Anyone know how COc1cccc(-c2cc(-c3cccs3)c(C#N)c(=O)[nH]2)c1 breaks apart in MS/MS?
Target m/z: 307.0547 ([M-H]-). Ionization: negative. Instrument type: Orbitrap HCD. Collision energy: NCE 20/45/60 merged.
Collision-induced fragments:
236.0402=0.159 | 263.0273=0.097 | 264.0349=0.563 | 292.0298=0.665 | 307.0543=1.000
